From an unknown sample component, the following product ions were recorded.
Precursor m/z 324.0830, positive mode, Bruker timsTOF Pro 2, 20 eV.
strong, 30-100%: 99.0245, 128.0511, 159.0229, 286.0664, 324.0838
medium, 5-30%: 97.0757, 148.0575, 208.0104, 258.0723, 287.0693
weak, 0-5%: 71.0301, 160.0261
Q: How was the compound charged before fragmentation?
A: [M+H]+
Q: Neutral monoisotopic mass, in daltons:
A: 323.0751
Q: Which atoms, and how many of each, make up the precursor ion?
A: C11H16F2N3O4S+
Q: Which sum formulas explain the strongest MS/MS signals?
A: 128.0511 C6H7FNO+, 99.0245 C5H4FO+, 97.0757 C5H9N2+
Q: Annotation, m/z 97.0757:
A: C5H9N2+
Q: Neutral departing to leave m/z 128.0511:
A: C5H9FN2O3S
Q: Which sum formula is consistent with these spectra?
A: C11H15F2N3O4S
Q: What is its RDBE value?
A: 5
Q: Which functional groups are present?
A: carboxylic acid, sulfonamide, piperidine, pyrazole
Q: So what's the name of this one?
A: 1-[(1-ethyl-1H-pyrazol-4-yl)sulfonyl]-4,4-difluoropiperidine-3-carboxylic acid
Q: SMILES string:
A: CCn1cc(S(=O)(=O)N2CCC(F)(F)C(C(=O)O)C2)cn1
